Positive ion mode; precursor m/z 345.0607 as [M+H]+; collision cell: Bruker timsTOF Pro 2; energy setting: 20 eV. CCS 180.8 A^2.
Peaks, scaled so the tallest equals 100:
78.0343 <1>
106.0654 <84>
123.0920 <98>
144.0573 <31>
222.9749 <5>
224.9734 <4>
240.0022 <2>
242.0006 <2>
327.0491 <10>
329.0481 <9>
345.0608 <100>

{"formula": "C17H17BrN2O", "smiles": "C1C(C(=O)NC(C)c2ccccn2)C1c1cccc(Br)c1"}
